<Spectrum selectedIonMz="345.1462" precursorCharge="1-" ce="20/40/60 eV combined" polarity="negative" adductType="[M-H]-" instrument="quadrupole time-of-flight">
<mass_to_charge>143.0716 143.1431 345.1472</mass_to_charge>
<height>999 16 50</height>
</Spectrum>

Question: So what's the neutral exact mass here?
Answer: 346.1529
Question: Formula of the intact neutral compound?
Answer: C18H22N2O5
Question: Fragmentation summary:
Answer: 143.0716 C7H11O3-
Question: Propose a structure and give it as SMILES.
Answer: CC1(C(=O)OCCCn2c(=O)[nH]c3ccccc3c2=O)CCOCC1
